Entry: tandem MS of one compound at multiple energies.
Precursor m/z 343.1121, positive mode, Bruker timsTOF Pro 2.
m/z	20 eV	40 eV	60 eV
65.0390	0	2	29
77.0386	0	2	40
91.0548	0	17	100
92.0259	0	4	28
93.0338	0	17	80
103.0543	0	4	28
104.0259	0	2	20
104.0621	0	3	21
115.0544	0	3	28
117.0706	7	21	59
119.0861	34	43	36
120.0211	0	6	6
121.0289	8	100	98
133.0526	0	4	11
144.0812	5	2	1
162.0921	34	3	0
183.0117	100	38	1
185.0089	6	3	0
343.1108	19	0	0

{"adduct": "[M+H]+", "formula": "C18H18N2O3S", "smiles": "c1(-c2ccc(S(C)(=O)=O)cc2)nc(Cc2ccccc2CC)no1", "name": "3-[(2-ethylphenyl)methyl]-5-(4-methanesulfonylphenyl)-1,2,4-oxadiazole"}
